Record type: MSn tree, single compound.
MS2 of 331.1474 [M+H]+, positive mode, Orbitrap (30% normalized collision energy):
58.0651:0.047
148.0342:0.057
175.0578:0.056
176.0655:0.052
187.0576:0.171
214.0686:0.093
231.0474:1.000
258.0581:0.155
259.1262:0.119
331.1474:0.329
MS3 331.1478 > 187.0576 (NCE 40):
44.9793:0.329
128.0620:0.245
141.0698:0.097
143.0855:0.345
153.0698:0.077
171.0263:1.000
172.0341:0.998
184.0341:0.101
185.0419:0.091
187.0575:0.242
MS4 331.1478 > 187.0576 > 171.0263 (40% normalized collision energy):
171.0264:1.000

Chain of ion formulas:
C18H23N2O2S+ -(C6H12N2O2)-> C12H11S+ -(CH4)-> C11H7S+
Q: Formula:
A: C18H22N2O2S
Q: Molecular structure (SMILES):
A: CCOC(=O)C(C#N)(CCN(C)C)c1csc2ccc(C)cc12
Q: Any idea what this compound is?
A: ethyl 2-cyano-4-(dimethylamino)-2-(5-methyl-1-benzothien-3-yl)butanoate
